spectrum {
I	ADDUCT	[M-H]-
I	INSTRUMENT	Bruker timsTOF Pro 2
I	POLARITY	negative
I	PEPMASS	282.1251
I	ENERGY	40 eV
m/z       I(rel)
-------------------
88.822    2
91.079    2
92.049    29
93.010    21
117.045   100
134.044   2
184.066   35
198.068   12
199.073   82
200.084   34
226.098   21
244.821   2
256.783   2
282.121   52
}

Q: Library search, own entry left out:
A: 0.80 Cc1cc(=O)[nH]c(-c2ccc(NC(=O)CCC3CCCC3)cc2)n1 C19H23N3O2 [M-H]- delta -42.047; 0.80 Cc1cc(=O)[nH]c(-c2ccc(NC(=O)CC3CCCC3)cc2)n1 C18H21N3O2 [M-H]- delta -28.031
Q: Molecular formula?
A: C16H17N3O2
Q: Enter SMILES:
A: Cc1cc(=O)[nH]c(-c2ccc(NC(=O)C3(C)CC3)cc2)n1
